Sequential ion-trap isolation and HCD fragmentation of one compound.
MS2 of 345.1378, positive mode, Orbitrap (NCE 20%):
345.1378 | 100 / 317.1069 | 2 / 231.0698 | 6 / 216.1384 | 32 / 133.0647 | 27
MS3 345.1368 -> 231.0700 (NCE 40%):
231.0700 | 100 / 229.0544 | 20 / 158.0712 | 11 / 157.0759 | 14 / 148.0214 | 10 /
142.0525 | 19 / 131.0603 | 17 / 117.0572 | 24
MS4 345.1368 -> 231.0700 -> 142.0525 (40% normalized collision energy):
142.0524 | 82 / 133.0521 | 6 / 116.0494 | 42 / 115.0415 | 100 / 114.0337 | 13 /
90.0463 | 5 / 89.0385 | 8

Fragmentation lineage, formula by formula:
C17H21N4O2S+ -(C6H10O2)-> C11H11N4S+
Q: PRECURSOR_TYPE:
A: [M+H]+
Q: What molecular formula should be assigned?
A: C17H20N4O2S
Q: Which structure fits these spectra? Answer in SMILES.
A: CCOC(=O)C(CC)Sc1nnc(-c2c[nH]c3ccccc23)n1C
